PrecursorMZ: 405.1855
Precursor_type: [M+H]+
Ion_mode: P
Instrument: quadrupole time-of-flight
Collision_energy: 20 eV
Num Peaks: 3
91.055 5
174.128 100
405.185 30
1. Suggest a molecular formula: C21H28N2O4S
2. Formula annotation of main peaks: 174.128 C12H16N+, 91.055 C7H7+
3. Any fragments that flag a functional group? 91.055 = benzyl/tropylium
4. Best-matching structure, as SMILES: COc1cccc(OC)c1S(=O)(=O)N(C)C1CCN(Cc2ccccc2)CC1
